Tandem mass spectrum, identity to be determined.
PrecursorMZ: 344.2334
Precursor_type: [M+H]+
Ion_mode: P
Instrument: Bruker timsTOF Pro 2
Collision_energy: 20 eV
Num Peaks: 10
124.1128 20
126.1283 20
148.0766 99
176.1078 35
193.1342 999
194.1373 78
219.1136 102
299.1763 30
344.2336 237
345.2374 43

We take [M+H]+, so the intact neutral weighs 344.2334 - 1.0073 = 343.2261 Da.
Formula: C20H29N3O2, +0.4 ppm, RDBE 8 (one of 19 candidates at 10 ppm).
Product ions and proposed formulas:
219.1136 C12H15N2O2+, loss of C8H15N
193.1342 C11H17N2O+, loss of C9H13NO
176.1078 C11H14NO+, loss of C9H16N2O
148.0766 C9H10NO+, loss of C11H20N2O
Fragment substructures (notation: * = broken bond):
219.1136 *C(=O)NCCc1cccc(C(=O)N(C)C)c1
176.1078 *CCc1cccc(C(=O)N(C)C)c1
148.0766 *c1cccc(C(=O)N(C)C)c1
The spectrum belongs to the C20H29N3O2 compound CN(C)C(=O)c1cccc(CCNC(=O)NCC2CC3CCC2C3)c1.
